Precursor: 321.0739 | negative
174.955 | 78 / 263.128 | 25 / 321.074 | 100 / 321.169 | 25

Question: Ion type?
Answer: [M+Cl]-
Question: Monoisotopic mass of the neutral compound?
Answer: 286.1053
Question: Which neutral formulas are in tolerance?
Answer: C7H19FN6OS2 (-0.3 ppm), C13H18O7 (-2.6 ppm), C9H14F4N4O2 (-2.8 ppm), C9H15ClN8O (-4.3 ppm); 16 CHNOPSFCl formulas within 5 ppm
Question: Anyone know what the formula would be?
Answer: C13H18O7
Question: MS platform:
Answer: Orbitrap ID-X
Question: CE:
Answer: NCE 15%
